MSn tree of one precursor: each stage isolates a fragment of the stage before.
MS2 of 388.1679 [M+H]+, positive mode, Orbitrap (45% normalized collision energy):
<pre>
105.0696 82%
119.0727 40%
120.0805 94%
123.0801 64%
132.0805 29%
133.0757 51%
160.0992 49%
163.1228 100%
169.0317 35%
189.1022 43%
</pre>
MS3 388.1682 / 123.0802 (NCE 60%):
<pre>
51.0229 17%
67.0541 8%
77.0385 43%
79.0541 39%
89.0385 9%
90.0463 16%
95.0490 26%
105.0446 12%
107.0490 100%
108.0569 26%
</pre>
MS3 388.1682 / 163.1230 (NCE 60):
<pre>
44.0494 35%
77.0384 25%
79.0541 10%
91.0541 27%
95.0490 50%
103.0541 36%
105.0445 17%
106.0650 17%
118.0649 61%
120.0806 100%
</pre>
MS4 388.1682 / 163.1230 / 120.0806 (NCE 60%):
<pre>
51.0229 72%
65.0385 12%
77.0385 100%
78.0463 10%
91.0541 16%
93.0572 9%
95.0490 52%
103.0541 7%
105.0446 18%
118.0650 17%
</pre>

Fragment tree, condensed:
C20H26N3O3S+, minus C10H11NO3S gives C10H15N2+, minus C2H5N gives C8H10N+
- What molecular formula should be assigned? C20H25N3O3S
- Report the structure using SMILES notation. C1CN(c2ccccc2)CCN1C(=O)CNS(=O)(=O)c1cc(C)ccc1C
